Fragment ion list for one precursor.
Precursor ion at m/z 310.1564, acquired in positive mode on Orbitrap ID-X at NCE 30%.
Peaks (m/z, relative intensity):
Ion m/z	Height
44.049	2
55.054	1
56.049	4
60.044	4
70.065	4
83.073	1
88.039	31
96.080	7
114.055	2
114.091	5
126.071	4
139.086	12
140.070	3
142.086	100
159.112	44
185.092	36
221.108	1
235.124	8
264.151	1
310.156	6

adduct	[M+H]+
formula	C15H20FN3O3
smiles	Cc1cc(F)cc(NC(=O)NC2CCN(CC(=O)O)CC2)c1
